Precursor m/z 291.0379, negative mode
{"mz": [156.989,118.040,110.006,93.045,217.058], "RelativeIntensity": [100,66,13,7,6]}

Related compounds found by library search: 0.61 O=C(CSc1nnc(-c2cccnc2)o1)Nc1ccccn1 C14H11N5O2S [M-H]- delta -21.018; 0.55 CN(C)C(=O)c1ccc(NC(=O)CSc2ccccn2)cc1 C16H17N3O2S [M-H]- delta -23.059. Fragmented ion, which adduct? [M-H]-. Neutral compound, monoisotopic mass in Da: 292.0453. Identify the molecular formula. C12H12N4OS2. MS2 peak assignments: 156.989 C5H5N2S2-, 110.006 C5H4NS-, 93.045 C5H5N2-. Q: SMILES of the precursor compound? O=C(CSc1nnc(C2CC2)s1)Nc1ccncc1. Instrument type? Bruker timsTOF Pro 2. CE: 40 eV. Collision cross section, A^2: 177.0.
